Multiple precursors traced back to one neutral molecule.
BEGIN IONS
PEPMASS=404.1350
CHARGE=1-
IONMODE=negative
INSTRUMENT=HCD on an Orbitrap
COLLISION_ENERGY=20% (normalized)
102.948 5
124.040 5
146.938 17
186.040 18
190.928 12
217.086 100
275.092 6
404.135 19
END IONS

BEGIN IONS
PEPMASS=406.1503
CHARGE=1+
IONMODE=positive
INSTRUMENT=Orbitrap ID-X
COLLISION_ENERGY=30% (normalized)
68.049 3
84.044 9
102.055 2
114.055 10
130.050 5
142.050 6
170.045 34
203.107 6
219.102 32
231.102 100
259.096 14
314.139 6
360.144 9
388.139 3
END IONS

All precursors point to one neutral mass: 405.1423 from 404.1350 as [M-H]-, 405.1430 from 406.1503 as [M+H]+.
{"formula": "C20H23NO8", "fragments": "from the [M+H]+ precursor, 259.096 C15H15O4+; 231.102 C14H15O3+; 219.102 C13H15O3+; 170.045 C7H8NO4+; 114.055 C5H8NO2+", "name": "EiM07-16914", "smiles": "CCCc1cc(=O)oc2c(C)c(OCC(=O)NC(CCC(=O)O)C(=O)O)ccc12"}
